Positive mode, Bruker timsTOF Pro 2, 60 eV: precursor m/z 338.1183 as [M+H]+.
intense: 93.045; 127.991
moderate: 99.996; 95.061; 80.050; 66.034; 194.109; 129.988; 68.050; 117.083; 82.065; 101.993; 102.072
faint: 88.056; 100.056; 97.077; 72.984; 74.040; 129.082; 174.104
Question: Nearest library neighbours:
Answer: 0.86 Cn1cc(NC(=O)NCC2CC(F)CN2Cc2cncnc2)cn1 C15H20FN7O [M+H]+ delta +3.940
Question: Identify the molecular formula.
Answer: C15H17ClFN5O
Question: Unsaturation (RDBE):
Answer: 9
Question: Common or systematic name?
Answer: 4-chloro-N-{[(2S,4S)-4-fluoro-1-[(pyrimidin-5-yl)methyl]pyrrolidin-2-yl]methyl}-1H-pyrrole-2-carboxamide
Question: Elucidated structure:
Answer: c1(CN2CC(F)CC2CNC(=O)c2cc(Cl)c[nH]2)cncnc1
